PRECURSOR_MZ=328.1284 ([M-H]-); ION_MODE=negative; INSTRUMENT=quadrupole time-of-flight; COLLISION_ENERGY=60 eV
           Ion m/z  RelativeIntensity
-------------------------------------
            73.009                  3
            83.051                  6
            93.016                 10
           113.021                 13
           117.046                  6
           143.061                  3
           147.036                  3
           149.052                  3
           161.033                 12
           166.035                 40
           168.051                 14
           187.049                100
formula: C15H18F3N3O2
smiles: O=C(C1CCc2[nH]nc(C(F)(F)F)c2C1)N1CC(O)(C2CC2)C1
